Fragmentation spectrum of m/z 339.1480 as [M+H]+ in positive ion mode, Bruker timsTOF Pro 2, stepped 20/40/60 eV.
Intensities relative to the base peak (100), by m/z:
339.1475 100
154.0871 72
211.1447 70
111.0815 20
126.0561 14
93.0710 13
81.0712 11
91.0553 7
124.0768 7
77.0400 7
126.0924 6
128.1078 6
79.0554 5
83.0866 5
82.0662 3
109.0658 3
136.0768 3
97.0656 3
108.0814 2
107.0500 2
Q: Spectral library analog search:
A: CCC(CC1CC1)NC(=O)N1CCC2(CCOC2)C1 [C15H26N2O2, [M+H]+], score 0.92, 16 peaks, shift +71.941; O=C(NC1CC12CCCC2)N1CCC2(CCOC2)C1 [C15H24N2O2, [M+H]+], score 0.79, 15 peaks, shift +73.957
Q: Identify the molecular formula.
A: C17H23ClN2O3
Q: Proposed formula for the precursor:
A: C17H24ClN2O3+
Q: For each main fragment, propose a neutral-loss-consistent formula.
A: 211.1447 C11H19N2O2+, 154.0871 C8H12NO2+, 126.0561 C6H8NO2+, 124.0768 C7H10NO+, 111.0815 C7H11O+, 93.0710 C7H9+, 91.0553 C7H7+, 81.0712 C6H9+
Q: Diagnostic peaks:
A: 77.0400 = phenyl
Q: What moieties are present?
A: urea; benzene ring; pyrrolidine; aryl chloride
Q: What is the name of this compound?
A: N-[(2S)-2-(4-chlorophenoxy)propyl]-2-oxa-7-azaspiro[4.4]nonane-7-carboxamide
Q: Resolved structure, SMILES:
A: CC(CNC(=O)N1CCC2(CCOC2)C1)Oc1ccc(Cl)cc1
